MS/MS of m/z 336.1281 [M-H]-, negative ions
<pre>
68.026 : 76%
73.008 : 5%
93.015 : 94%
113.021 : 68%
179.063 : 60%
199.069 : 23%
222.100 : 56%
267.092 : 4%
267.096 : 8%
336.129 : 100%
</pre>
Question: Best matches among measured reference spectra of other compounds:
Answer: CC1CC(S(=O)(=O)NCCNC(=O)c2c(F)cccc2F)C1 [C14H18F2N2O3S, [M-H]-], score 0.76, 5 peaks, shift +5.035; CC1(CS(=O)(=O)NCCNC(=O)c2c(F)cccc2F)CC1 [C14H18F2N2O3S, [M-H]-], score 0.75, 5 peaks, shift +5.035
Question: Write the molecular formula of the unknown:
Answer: C15H17F2N5O2
Question: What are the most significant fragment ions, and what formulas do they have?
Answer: 267.096 C13H13F2N2O2-; 222.100 C9H12N5O2-; 199.069 C9H9F2N2O-; 179.063 C9H8FN2O-; 113.021 C6H3F2-; 93.015 C6H2F-; 73.008 C6H-; 68.026 C2H2N3-
Question: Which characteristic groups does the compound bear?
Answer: amide; benzene ring; aryl fluoride
Question: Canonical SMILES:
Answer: O=C(CCCn1cncn1)NCCNC(=O)c1ccc(F)cc1F
Question: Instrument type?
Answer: Bruker timsTOF Pro 2
Question: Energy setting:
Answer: 20/40/60 eV combined
Question: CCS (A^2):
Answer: 174.9
